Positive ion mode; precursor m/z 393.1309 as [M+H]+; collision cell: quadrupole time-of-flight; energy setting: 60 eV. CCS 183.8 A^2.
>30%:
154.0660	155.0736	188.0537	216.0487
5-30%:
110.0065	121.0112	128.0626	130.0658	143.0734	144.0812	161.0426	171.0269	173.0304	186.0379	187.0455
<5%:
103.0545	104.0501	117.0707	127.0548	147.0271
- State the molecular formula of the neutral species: C19H24N2O3S2
- Structure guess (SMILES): CC1(C)CCN(C(=O)c2c(-n3cccc3)sc3c2CCC3)CCS1(=O)=O
